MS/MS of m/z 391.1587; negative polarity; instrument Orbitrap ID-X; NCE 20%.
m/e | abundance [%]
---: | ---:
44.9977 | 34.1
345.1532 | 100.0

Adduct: [M+HCOO]-
Formula: C18H20F2N4O
Fragments: 345.1532 C18H19F2N4O-
Smiles: O=C(CN1CCn2nc(C3CC3)cc2C1)NCc1cc(F)cc(F)c1
